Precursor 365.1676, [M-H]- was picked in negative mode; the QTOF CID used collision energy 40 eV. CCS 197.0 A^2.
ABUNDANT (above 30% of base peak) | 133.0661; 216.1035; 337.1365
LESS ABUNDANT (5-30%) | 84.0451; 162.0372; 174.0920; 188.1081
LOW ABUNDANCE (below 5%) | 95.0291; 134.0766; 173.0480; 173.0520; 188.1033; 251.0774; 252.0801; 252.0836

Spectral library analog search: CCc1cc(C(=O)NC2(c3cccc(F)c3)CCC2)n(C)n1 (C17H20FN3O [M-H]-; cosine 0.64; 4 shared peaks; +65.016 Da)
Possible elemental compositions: C13H26N4O8 (-0.5 ppm), C22H23FN2O2 (+1.4 ppm), C19H24F6 (-9.1 ppm); 64 CHNOPSFCl formulas within 10 ppm
What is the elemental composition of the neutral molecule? C22H23FN2O2
Can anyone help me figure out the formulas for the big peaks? 337.1365 C20H18FN2O2-, 252.0836 C16H11FNO-, 188.1081 C12H14NO-, 174.0920 C11H12NO-, 173.0480 C10H7NO2-, 162.0372 C9H5FNO-, 84.0451 C4H6NO-
List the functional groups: amide, lactam, benzene ring, aryl fluoride
Predicted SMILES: O=C(NC1(c2ccc(F)cc2)CCC1)c1cccc(CN2CCCC2=O)c1
